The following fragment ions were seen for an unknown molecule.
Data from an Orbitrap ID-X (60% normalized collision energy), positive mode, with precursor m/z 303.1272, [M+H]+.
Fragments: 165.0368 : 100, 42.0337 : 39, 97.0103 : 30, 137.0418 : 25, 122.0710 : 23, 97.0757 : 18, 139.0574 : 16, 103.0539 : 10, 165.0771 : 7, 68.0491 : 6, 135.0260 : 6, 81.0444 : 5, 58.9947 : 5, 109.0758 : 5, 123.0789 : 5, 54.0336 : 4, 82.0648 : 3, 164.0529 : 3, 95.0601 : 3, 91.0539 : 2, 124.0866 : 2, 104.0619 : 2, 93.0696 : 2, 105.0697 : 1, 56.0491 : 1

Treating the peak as [M+H]+ leaves a neutral of 303.1272 - 1.0073 = 302.1199 Da.
Entry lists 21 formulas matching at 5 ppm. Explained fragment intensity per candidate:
C15H18N4OS -0.7 ppm, 100%
C7H20ClFN8S -1.6 ppm, 77%
C12H19FN4O2S -4.5 ppm, 100%
Parsimony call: C15H18N4OS (-0.7 ppm, RDBE 9) beats C12H19FN4O2S, which covers the fragments equally but needs more heteroatom kinds.
Main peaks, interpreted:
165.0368 C9H9OS+, loss of C6H10N4
137.0418 C8H9S+, loss of C7H10N4O
122.0710 C6H8N3+, loss of C9H11NOS
97.0757 C5H9N2+, loss of C10H10N2OS
97.0103 C5H5S+, loss of C10H14N4O
Fragment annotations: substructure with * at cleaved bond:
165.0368 *C(=O)c1csc2c1CCCC2
137.0418 *c1csc2c1CCCC2
122.0710 *N=Cc1cn(C)nc1C
97.0757 *c1cn(C)nc1C
Confirmed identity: N'-[(E)-(1,3-dimethyl-1H-pyrazol-4-yl)methylidene]-4,5,6,7-tetrahydro-1-benzothiophene-3-carbohydrazide, C15H18N4OS, Cc1nn(C)cc1C=NNC(=O)c1csc2c1CCCC2
